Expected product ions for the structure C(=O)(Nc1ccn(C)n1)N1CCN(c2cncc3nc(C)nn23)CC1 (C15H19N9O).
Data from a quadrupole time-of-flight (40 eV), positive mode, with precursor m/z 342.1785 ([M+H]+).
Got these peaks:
#peak_mz,intensity [%]
96.0556,11
107.0603,3
122.0709,3
123.0679,22
124.0508,100
136.0875,3
176.0933,16
190.1095,4
202.1088,3
203.1045,5
219.1354,32
245.1144,2
Ion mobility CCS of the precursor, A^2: 187.2
